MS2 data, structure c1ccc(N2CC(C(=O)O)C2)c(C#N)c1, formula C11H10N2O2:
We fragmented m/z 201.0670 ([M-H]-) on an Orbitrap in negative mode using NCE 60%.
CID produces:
<p m="41.0029" h="1.00"/>
<p m="102.0344" h="0.08"/>
<p m="115.0297" h="0.06"/>
<p m="117.0454" h="0.19"/>
<p m="141.0455" h="0.02"/>
